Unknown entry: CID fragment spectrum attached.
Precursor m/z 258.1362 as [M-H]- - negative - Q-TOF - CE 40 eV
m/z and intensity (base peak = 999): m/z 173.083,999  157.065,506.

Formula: C13H17N5O
Connectivity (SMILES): c1(-c2ccccc2)n[nH]c(CNC(=O)NCCC)n1
Assigned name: 1-[(3-phenyl-1H-1,2,4-triazol-5-yl)methyl]-3-propylurea
